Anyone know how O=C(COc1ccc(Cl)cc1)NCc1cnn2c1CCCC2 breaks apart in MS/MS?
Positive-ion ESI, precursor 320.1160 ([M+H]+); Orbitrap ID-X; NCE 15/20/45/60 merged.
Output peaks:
320.1157 <100> = C16H19ClN3O2+, 135.0914 <66> = C8H11N2+, 150.1026 <19> = C8H12N3+, 107.0602 <13> = C6H7N2+, 123.0914 <8> = C7H11N2+, 134.0838 <5> = C8H10N2+, 133.0759 <4> = C8H9N2+
